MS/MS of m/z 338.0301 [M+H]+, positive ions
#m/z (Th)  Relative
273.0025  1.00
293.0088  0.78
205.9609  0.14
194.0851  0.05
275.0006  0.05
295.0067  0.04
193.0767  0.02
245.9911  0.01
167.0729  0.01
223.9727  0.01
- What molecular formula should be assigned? C14H13BrFN3O
- For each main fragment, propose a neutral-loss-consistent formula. 293.0088 C13H11BrFN2+; 273.0025 C13H10BrN2+
- Tentative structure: NC(=O)C1CC(F)CN1c1ccc2cccc(Br)c2n1
- Instrument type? Bruker timsTOF Pro 2
- CE: 40 eV
- CCS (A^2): 161.6
